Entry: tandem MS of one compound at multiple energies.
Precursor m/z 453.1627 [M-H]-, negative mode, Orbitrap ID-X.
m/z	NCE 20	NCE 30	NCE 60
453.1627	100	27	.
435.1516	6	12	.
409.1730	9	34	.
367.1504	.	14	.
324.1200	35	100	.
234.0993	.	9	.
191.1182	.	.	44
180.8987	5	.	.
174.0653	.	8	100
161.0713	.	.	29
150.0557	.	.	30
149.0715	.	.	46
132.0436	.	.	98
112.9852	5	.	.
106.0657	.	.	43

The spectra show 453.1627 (C20H21N8O5-) as the strongest signal at low energy, with 174.0653 (C7H6N6-) taking its place at high energy.
Question: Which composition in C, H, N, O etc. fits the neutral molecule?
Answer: C20H22N8O5
Question: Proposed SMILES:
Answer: C(CCC(=O)O)(NC(=O)c1ccc(N(C)Cc2cnc3nc(N)nc(N)c3n2)cc1)C(=O)O
Question: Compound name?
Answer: methotrexate
